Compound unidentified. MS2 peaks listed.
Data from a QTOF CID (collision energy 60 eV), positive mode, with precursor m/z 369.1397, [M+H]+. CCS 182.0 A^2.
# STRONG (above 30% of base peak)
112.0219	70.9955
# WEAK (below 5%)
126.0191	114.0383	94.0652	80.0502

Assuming [M+H]+, what neutral mass results? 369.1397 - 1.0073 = 368.1324 Da.
Mass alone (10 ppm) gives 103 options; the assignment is C16H21FN4O3S, error +1.6 ppm, RDBE 8.
Peak-by-peak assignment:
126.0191 C5H4NO3+, loss of C11H18FN3S
112.0219 C5H6NS+, loss of C11H16FN3O3
Bond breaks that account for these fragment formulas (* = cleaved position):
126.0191 *C(=O)c1cc(OC)no1
112.0219 *Cc1csc(C)n1
What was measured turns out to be COc1cc(C(=O)N(C)CC2CC(F)CN2Cc2csc(C)n2)on1, i.e. C16H21FN4O3S.
